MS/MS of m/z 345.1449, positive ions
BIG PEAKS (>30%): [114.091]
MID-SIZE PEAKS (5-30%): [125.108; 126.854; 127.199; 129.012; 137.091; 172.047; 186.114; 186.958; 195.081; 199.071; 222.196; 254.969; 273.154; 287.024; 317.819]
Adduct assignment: [M+H]+. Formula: C18H20N2O5. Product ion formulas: 186.114 C9H16NO3+; 114.091 C6H12NO+. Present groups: carboxylic acid; amide; benzene ring; pyridine. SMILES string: O=C(O)CCN(CC1CCCO1)C(=O)c1cc2ccccc2c(=O)[nH]1. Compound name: 3-[1-(1-oxo-1,2-dihydroisoquinolin-3-yl)-N-[(oxolan-2-yl)methyl]formamido]propanoic acid. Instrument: Bruker timsTOF Pro 2. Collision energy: 20/40/60 eV combined. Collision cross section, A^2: 256.4.
